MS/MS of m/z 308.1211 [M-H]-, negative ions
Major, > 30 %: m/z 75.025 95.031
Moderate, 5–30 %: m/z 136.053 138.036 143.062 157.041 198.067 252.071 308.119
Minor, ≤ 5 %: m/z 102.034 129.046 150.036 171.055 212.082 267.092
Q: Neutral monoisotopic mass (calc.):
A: 309.1277
Q: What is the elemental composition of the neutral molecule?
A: C18H16FN3O
Q: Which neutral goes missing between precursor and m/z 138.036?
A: C11H10N2
Q: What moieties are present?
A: amide; benzene ring; pyrazole; aryl fluoride
Q: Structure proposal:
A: Cc1nn(-c2ccccc2)c(C)c1NC(=O)c1cccc(F)c1
Q: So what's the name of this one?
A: N-(3,5-dimethyl-1-phenyl-1H-pyrazol-4-yl)-3-fluorobenzamide
Q: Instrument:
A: Bruker timsTOF Pro 2
Q: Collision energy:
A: 40 eV
Q: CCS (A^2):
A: 179.0
